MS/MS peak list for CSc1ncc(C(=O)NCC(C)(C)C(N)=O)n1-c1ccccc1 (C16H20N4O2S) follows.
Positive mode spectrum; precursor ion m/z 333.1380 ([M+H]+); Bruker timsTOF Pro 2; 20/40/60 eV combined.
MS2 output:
INTENSE (above 30% of base peak): 217.044,246.071,333.139. MODERATE (5-30%): 174.025,175.033,191.065,202.021,203.028,316.113. FAINT (below 5%): 116.050,117.058,144.045,150.038,158.048,171.056,173.072,189.049,230.039,231.046,288.117.
